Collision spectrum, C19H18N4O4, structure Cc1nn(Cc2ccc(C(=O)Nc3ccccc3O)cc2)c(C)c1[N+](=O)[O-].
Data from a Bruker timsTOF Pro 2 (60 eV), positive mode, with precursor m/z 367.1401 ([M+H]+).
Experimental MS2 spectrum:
77.039	53
80.050	24
89.039	65
90.047	100
103.042	14
104.050	19
105.034	95
118.042	46
152.064	8
156.082	8
169.076	25
183.092	75
184.099	79
207.068	15
208.076	30
212.081	10
